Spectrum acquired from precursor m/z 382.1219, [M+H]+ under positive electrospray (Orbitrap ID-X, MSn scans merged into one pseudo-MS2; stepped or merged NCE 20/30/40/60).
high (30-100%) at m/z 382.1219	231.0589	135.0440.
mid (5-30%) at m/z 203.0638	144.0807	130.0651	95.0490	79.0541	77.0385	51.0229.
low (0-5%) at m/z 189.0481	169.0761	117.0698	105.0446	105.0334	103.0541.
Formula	C20H19N3O3S
Diagnostic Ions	135.0440 = methylenedioxybenzyl or methoxybenzoyl, 77.0385 = phenyl
Groups	amide; thioether; benzene ring; imidazole
Smiles	Cc1ccccc1-n1ccnc1SCC(=O)NCc1ccc2c(c1)OCO2
